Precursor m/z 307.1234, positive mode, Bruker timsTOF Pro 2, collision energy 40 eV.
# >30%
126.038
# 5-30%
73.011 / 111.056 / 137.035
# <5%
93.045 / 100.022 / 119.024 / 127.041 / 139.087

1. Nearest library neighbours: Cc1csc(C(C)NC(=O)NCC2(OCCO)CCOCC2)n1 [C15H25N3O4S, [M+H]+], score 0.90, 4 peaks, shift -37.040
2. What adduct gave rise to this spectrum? [M+H]+
3. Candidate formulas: C19H15FN2O (-2.3 ppm), C14H18N4O2S (+3.5 ppm), C9H16F2N8S (-8.3 ppm); 44 CHNOPSFCl formulas within 10 ppm
4. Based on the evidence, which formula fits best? C14H18N4O2S
5. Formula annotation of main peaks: 137.035 C6H5N2O2+, 126.038 C6H8NS+, 111.056 C5H7N2O+
6. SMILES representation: CCOc1ncccc1NC(=O)NC(C)c1nc(C)cs1
